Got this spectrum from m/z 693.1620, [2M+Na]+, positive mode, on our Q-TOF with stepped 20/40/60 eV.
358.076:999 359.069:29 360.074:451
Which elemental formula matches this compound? C16H18ClN3OS. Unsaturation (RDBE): 9.
